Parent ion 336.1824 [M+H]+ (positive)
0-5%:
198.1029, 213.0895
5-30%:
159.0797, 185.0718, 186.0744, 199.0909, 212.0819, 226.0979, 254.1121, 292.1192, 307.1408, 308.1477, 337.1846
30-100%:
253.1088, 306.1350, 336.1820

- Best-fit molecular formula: C19H21N5O
- The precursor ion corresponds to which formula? C19H22N5O+
- Formula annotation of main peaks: 306.1350 C17H16N5O+; 292.1192 C16H14N5O+; 226.0979 C13H12N3O+; 212.0819 C12H10N3O+; 185.0718 C11H9N2O+
- Please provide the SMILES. CCC(C)c1nccc(Nc2ccc(Oc3ccc(C)nn3)cc2)n1
- Instrument: Bruker timsTOF Pro 2
- CE: 40 eV
- CCS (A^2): 194.6
